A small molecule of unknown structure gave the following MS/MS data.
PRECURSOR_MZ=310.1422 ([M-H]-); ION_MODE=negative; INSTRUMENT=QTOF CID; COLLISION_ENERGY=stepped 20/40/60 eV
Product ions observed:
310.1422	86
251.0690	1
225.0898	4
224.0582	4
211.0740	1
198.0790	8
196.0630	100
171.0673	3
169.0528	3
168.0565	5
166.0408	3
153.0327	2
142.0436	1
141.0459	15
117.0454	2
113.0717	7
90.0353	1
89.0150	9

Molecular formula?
C15H17N7O
SMILES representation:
CC(C)NC(=O)CNc1ccc2nnc(-c3ccccn3)n2n1
Library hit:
N-(propan-2-yl)-2-{[3-(pyridin-2-yl)-[1,2,4]triazolo[4,3-b]pyridazin-6-yl]amino}acetamide
